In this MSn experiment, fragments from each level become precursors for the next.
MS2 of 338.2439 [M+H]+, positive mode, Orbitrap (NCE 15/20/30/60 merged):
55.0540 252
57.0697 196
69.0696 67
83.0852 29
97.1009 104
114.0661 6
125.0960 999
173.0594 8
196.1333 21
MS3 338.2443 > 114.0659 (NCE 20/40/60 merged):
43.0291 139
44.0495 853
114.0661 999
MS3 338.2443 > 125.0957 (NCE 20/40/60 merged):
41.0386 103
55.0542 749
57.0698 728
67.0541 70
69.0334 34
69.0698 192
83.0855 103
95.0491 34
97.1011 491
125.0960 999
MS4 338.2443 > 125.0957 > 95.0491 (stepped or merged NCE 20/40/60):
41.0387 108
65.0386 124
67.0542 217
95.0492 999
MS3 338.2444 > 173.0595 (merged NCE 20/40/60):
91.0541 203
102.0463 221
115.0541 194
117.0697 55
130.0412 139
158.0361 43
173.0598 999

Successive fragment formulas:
C18H32N3O3+ -(C14H24O2)-> C4H8N3O+
C18H32N3O3+ -(C10H19N3O2)-> C8H13O+ -(C2H6)-> C6H7O+
Question: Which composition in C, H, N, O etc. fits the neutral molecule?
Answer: C18H31N3O3
Question: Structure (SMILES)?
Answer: CC(C)COC(C)c1noc(CN(C)C(=O)C2C(C)(C)C2(C)C)n1
